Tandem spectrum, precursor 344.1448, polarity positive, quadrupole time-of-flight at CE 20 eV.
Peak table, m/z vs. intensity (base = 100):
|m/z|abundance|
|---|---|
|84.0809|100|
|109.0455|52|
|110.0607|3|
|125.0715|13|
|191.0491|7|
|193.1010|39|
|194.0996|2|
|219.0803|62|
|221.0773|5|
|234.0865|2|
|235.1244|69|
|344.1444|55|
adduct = [M+H]+
neutral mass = 343.1366
precursor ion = C15H23FN3O3S+
fragments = 235.1244 C13H16FN2O+; 219.0803 C8H15N2O3S+; 125.0715 C6H9N2O+; 109.0455 C7H6F+; 84.0809 C5H10N+
diagnostic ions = 109.0455 = fluorobenzyl, 84.0809 = tetrahydropyridinium (piperidine type)
formula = C15H22FN3O3S
rdbe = 6
groups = sulfonamide; urea; benzene ring; piperidine; aryl fluoride
smiles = CN(C1CCN(C(=O)NCc2ccc(F)cc2)CC1)S(C)(=O)=O
